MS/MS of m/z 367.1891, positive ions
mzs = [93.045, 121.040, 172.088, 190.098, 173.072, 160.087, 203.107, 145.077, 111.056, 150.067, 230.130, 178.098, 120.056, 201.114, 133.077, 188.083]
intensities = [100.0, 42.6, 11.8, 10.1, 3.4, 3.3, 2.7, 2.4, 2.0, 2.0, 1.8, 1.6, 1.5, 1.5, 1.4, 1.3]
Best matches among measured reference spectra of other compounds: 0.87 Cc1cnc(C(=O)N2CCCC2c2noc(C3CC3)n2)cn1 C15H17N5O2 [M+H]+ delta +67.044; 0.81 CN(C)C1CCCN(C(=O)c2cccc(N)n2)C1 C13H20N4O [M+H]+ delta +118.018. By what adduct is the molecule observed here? [M+H]+. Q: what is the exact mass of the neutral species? 366.1804. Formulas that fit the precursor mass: C24H27FS (+0.2 ppm), C21H28F2OS (-2.9 ppm), C19H22N6O2 (+3.8 ppm), C14H20F2N10 (-6.1 ppm); 61 CHNOPSFCl formulas within 10 ppm. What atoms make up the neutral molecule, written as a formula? C19H22N6O2. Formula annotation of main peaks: 190.098 C10H12N3O+, 173.072 C10H9N2O+, 172.088 C10H10N3+, 160.087 C9H10N3+, 121.040 C6H5N2O+, 93.045 C5H5N2+. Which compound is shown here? N-cyclopropyl-5-methyl-N-[1-(5-methylpyrazine-2-carbonyl)pyrrolidin-3-yl]pyrazine-2-carboxamide. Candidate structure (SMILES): C(=O)(c1cnc(C)cn1)N1CCC(N(C(=O)c2cnc(C)cn2)C2CC2)C1. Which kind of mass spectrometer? Bruker timsTOF Pro 2. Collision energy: 40 eV. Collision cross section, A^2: 189.3.
